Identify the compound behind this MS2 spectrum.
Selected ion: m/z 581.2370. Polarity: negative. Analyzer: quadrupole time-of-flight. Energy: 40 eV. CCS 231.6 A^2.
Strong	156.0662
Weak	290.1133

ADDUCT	[2M-H]-
PRECURSOR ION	C28H33N6O8-
FORMULA	C14H17N3O4
NAME	rac-(3aR,6aR)-5-[(3-methylpyridin-4-yl)carbamoyl]-hexahydro-1H-furo[3,4-c]pyrrole-3a-carboxylic acid
SMILES	Cc1cnccc1NC(=O)N1CC2COCC2(C(=O)O)C1
